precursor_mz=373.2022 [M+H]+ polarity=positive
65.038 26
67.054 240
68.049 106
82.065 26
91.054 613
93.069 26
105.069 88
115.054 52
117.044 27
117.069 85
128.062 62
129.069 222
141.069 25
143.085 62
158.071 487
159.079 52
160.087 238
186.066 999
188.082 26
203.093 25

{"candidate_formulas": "C23H24N4O (-0.2 ppm), C23H32S2 (+1.0 ppm), C15H34ClN2O4P (+1.2 ppm), C20H30F2O2S (+3.9 ppm), C21H29N2O2P (-4.7 ppm); 30 CHNOPSFCl formulas within 5 ppm", "formula": "C23H24N4O", "rdbe": "14", "smiles": "Cc1nc(-c2ccc(C(=O)N3C4CCC3CC(c3ccccc3)C4)cc2)n[nH]1", "instrument": "Orbitrap ID-X", "collision_energy": "NCE 60%"}
